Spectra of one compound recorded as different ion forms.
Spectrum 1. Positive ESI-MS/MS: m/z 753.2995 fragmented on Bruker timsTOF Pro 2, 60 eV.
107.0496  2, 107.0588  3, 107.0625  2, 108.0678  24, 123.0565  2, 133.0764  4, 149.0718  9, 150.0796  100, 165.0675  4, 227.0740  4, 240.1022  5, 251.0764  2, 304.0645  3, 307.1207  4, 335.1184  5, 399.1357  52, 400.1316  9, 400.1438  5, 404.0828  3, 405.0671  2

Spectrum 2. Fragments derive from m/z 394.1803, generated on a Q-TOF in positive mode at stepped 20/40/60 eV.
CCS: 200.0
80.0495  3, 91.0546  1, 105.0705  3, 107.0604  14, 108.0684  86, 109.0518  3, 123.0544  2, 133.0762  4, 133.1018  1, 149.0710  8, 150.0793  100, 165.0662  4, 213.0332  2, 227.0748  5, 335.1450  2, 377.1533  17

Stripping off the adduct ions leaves 376.1461 from 753.2995 as [2M+H]+; 376.1465 from 394.1803 as [M+NH4]+.
Question: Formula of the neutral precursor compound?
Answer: C19H24N2O4S
Question: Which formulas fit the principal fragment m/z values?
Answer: from the [2M+H]+ precursor, 227.0740 C11H15O3S+, 150.0796 C8H10N2O+, 149.0718 C8H9N2O+, 133.0764 C8H9N2+, 108.0678 C6H8N2+
Question: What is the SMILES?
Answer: c1cc(NC(C)=O)ccc1NS(=O)(=O)c1cc(C(C)C)c(C)cc1OC
